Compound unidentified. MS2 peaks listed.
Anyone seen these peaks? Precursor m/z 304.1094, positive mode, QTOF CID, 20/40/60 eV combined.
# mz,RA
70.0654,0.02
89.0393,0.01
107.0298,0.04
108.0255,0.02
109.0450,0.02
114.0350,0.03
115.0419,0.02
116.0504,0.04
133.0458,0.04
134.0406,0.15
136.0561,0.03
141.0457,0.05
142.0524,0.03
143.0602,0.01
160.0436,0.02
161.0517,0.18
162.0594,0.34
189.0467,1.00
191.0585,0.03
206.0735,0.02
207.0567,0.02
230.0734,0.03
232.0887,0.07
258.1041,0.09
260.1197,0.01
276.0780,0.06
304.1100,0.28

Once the [M+H]+ adduct is accounted for, M = 304.1094 - 1.0073 = 303.1021 Da.
Mass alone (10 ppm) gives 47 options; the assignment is C15H14FN3O3, error +0.7 ppm, RDBE 10.
The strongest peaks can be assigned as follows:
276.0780 C13H11FN3O3+, loss of ethylene (C2H4)
258.1041 C14H13FN3O+, loss of formic acid (or H2O + CO) (CH2O2)
232.0887 C12H11FN3O+, loss of C3H4O2
189.0467 C10H6FN2O+, loss of C5H9NO2
162.0594 C9H7FN2+, loss of C6H8NO3
161.0517 C9H6FN2+, loss of C6H9NO3
107.0298 C7H4F+, loss of C8H11N3O3
Parts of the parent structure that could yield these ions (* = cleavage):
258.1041 *C1(NC(=O)c2ccc(-n3cccn3)c(F)c2)CCC1
189.0467 *C(=O)c1ccc(-n2cccn2)c(F)c1
162.0594 *c1ccc(-n2cccn2)c(F)c1
161.0517 *c1ccc(-n2cccn2)c(F)c1
Assigned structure O=C(NC1(C(=O)O)CCC1)c1ccc(-n2cccn2)c(F)c1; molecular formula C15H14FN3O3.
